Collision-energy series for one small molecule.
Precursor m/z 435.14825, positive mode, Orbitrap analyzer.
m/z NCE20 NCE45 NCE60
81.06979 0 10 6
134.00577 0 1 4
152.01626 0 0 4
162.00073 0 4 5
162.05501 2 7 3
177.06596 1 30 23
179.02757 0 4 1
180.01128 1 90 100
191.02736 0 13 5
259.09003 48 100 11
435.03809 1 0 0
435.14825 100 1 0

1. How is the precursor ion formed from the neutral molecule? [M+H]+
2. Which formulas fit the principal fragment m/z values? 259.09003 C14H15N2OS+; 191.02736 C9H7N2OS+; 177.06596 C9H9N2O2+
3. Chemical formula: C23H22N4O3S
4. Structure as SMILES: COc1ccc2c(=O)n(CC3CCN(C(=O)c4nc5ccccc5s4)CC3)cnc2c1
5. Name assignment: 3-{[1-(1,3-benzothiazole-2-carbonyl)piperidin-4-yl]methyl}-7-methoxy-3,4-dihydroquinazolin-4-one
